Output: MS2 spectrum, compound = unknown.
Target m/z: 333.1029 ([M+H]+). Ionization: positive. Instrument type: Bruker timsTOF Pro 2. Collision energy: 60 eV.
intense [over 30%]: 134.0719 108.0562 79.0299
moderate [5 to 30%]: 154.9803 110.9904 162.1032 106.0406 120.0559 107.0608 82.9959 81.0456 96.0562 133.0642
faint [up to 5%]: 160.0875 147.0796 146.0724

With [M+H]+ as the ion type, we get M = 333.1029 - 1.0073 = 332.0956.
Only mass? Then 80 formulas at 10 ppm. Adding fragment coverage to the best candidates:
C13H13FN8S -3.5 ppm, 100%
C11H16N4O8 -3.6 ppm, 100%
C15H16N4O3S +4.0 ppm, 100%
C13H18F2N4S2 +4.6 ppm, 100%
Explained-intensity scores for C15H16N4O3S and C11H16N4O8 are indistinguishable; the molecular formula is C15H16N4O3S (+4.0 ppm, RDBE 10).
So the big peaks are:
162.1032 C9H12N3+, loss of C6H5NO3S
154.9803 C6H3O3S+, loss of C9H14N4
134.0719 C7H8N3+, loss of C8H9NO3S
120.0559 C6H6N3+, loss of C9H11NO3S
110.9904 C5H3OS+, loss of C10H14N4O2
108.0562 C5H6N3+, loss of C10H11NO3S
107.0608 C6H7N2+, loss of C9H10N2O3S
106.0406 C5H4N3+, loss of C10H13NO3S
79.0299 C4H3N2+, loss of C11H14N2O3S
Substructures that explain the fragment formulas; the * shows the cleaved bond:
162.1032 *C1CCCN(c2ncccn2)C1
154.9803 *C(=O)c1ccc(C(=O)O)s1
79.0299 *c1ncccn1
The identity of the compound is O=C(O)c1ccc(C(=O)NC2CCCN(c3ncccn3)C2)s1, formula C15H16N4O3S.
